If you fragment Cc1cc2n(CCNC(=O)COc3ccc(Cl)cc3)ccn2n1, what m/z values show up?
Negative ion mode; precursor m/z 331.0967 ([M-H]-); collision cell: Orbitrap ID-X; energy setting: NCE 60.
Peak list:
strong (>30%): 97.040 120.056 126.995
medium (5-30%): 93.045 105.033 [C5H3N3-]
weak (<5%): 95.025 126.011
